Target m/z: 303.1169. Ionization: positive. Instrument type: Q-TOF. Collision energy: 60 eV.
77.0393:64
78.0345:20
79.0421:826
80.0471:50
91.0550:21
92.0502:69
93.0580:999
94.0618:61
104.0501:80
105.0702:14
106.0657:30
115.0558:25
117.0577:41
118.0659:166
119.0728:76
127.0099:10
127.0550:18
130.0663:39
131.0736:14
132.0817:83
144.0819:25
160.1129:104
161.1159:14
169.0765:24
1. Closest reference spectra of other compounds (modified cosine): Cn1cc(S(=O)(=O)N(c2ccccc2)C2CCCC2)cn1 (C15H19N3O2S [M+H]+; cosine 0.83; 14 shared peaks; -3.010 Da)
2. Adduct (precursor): [M+H]+
3. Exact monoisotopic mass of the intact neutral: 302.1089
4. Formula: C16H18N2O2S
5. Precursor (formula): C16H19N2O2S+
6. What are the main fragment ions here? 160.1129 C11H14N+; 132.0817 C9H10N+; 118.0659 C8H8N+; 104.0501 C7H6N+; 93.0580 C6H7N+; 92.0502 C6H6N+; 79.0421 C5H5N+; 77.0393 C6H5+
7. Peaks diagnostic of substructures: 77.0393 = phenyl
8. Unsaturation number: 9
9. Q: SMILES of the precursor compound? O=S(=O)(c1cccnc1)N(c1ccccc1)C1CCCC1
